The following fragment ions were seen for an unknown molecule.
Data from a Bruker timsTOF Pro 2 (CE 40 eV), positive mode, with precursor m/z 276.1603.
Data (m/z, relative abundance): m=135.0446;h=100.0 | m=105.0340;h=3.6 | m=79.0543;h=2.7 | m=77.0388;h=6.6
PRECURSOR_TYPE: [M+H]+. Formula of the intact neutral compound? C16H21NO3. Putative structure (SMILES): CC1(C)C(NCc2ccc3c(c2)OCO3)C2CCOC21.
